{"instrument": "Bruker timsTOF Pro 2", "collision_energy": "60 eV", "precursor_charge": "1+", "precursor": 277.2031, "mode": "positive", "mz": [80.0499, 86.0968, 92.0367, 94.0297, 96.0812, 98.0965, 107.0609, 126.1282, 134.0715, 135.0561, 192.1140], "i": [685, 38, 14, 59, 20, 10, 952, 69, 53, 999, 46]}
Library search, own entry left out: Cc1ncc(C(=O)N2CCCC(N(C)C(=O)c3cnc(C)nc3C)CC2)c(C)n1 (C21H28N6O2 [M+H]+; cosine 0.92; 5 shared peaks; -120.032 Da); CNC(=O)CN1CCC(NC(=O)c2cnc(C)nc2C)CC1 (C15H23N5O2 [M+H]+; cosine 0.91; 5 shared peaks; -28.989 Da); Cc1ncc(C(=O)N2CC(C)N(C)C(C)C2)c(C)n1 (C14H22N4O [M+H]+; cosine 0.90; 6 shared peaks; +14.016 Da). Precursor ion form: [M+H]+. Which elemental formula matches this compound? C15H24N4O. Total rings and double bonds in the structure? 6. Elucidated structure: c1(C)ncc(C(=O)NC(C)CN2CCCCC2)c(C)n1.
